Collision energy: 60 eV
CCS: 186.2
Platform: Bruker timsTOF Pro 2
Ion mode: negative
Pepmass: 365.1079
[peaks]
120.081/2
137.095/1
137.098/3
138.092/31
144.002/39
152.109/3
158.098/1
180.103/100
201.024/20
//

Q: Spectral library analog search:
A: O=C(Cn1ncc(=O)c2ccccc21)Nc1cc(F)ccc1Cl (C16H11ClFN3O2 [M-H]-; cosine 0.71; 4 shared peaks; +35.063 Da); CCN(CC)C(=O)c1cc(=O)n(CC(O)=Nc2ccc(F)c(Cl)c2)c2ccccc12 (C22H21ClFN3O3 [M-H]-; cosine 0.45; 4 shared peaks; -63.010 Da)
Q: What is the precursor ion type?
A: [M-H]-
Q: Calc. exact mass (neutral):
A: 366.1146
Q: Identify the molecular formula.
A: C18H20ClFN2O3
Q: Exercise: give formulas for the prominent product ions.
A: 201.024 C8H7ClFN2O-; 180.103 C10H14NO2-; 152.109 C9H14NO-; 144.002 C6H4ClFN-; 138.092 C8H12NO-
Q: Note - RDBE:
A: 9
Q: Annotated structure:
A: c1(Cl)cc(NC(=O)CN2C(=O)CC3(CCCCC3)CC2=O)ccc1F
